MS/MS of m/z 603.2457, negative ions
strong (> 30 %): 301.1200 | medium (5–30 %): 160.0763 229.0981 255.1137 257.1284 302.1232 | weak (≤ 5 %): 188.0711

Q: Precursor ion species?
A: [2M-H]-
Q: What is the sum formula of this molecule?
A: C16H18N2O4
Q: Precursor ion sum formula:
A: C32H35N4O8-
Q: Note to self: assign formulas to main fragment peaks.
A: 301.1200 C16H17N2O4-, 257.1284 C15H17N2O2-, 255.1137 C15H15N2O2-, 229.0981 C13H13N2O2-, 160.0763 C10H10NO-
Q: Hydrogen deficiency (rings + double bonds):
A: 9
Q: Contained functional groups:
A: carboxylic acid; amide; lactam; benzene ring; pyrrolidine
Q: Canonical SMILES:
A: O=C(O)C1CCCN1C(=O)c1ccc(N2CCCC2=O)cc1
Q: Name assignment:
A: (2R)-1-[4-(2-oxopyrrolidin-1-yl)benzoyl]pyrrolidine-2-carboxylic acid
Q: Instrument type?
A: Bruker timsTOF Pro 2
Q: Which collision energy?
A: stepped 20/40/60 eV
Q: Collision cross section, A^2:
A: 233.2
